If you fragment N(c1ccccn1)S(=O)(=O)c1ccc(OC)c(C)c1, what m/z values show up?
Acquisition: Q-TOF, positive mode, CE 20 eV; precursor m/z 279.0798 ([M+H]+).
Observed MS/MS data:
91.0547 : 3; 94.0528 : 2; 121.0654 : 14; 137.0608 : 9; 149.0718 : 7; 157.0074 : 4; 185.0274 : 60; 198.0794 : 2; 213.1029 : 34; 261.0700 : 3; 279.0804 : 100
